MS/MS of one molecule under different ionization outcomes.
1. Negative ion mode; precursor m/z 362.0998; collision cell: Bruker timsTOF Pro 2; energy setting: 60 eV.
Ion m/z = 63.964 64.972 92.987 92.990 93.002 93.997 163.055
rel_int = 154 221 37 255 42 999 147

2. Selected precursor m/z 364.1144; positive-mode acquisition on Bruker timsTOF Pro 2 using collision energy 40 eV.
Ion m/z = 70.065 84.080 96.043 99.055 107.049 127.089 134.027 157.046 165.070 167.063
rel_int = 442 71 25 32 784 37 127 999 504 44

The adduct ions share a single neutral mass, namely 363.1071 from 362.0998 as [M-H]-, 363.1071 from 364.1144 as [M+H]+.
Candidate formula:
C14H19F2N3O4S
Label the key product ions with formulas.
from the [M+H]+ precursor, 157.046 C8H7F2O+; 134.027 C4H8NO2S+; 127.089 C6H11N2O+; 107.049 C7H7O+; 70.065 C4H8N+
Structure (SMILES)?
CNS(=O)(=O)C1CCN(C(=O)NCc2ccc(OC(F)F)cc2)C1
